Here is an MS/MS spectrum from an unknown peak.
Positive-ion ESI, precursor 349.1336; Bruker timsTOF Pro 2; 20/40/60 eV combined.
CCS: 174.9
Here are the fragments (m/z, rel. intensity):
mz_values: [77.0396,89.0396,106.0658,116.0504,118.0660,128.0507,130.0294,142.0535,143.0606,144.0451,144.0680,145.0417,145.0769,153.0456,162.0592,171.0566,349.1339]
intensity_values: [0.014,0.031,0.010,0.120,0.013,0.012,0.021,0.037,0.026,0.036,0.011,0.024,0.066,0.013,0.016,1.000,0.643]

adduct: [M+H]+
formula: C16H20N4O3S
smiles: CS(=O)(=O)N1CCC(CNC(=O)c2ccnn2-c2ccccc2)C1
